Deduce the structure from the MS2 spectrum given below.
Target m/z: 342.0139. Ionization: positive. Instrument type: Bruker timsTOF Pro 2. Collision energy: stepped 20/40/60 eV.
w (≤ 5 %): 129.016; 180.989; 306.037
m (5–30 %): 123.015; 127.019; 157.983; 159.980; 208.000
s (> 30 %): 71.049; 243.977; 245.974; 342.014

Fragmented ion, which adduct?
[M+H]+
Which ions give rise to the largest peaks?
243.977 C8H7ClN3S2+; 208.000 C8H6N3S2+; 71.049 C4H7O+
Which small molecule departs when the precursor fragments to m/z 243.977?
C5H6O2
Assigned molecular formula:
C13H12ClN3O2S2
Key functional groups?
amide, benzene ring, aryl chloride
Assigned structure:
s1cnnc1Sc1ccc(NC(=O)C2CCCO2)cc1Cl
